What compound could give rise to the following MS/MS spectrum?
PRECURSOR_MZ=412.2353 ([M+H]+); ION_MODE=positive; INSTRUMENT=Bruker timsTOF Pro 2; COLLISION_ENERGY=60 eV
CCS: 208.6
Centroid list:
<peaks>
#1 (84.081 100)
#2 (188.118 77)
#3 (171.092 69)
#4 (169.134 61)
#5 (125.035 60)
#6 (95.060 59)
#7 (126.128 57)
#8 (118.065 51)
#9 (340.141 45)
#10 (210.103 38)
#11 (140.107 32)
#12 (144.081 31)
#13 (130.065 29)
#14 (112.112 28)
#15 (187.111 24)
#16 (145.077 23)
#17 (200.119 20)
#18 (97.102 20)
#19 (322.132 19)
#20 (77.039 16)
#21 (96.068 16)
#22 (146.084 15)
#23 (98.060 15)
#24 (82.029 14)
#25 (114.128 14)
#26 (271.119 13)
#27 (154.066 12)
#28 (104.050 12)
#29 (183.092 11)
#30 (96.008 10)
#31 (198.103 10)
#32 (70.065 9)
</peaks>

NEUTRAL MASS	411.2270
PRECURSOR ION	C22H30N5O3+
FRAGMENTS	188.118 C11H14N3+; 171.092 C11H11N2+; 84.081 C5H10N+
FORMULA	C22H29N5O3
RDBE	11
GROUPS	amide; imide; urea; benzene ring; pyrazole
SMILES	CCCC1(CCC)NC(=O)N(CC(=O)Nc2c(C)nn(-c3ccccc3)c2C)C1=O
